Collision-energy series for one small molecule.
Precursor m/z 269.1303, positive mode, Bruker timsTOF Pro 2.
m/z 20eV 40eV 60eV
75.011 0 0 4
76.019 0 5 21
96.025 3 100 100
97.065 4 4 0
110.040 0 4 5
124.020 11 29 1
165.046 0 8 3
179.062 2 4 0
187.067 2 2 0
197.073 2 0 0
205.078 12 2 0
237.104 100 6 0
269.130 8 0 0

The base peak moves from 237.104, C12H14FN2O2+, at the lowest energy to 96.025, C5H3FN+, at the highest.
ADDUCT: [M+H]+
FRAGMENTS: 237.104 C12H14FN2O2+, 205.078 C11H10FN2O+, 124.020 C6H3FNO+, 96.025 C5H3FN+
FORMULA: C13H17FN2O3
NAME: 5-fluoro-2-[(2S,4S)-4-methoxy-2-(methoxymethyl)pyrrolidine-1-carbonyl]pyridine
SMILES: COCC1CC(OC)CN1C(=O)c1ccc(F)cn1
